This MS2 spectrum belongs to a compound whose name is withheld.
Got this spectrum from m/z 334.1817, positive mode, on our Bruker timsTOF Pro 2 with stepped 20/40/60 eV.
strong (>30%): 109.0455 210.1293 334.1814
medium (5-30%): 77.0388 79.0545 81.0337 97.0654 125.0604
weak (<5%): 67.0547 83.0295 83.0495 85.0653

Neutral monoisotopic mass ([M+H]+): 334.1817 - 1.0073 = 333.1744 Da
Formula: C19H24FNO3, +1.2 ppm, RDBE 8 (one of 29 candidates at 10 ppm).
Product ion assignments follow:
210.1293 C12H17FNO+, loss of C7H8O2
109.0455 C7H6F+, loss of C12H19NO3; fluorobenzyl
97.0654 C6H9O+, loss of C13H16FNO2
85.0653 C5H9O+, loss of C14H16FNO2
81.0337 C5H5O+, loss of C14H20FNO2
79.0545 C6H7+, loss of C13H18FNO3
77.0388 C6H5+, loss of C13H20FNO3; phenyl
Structure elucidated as C1(C(=O)N(Cc2cccc(F)c2)CC2CCCO2)CC2CCC1O2; its formula is C19H24FNO3.
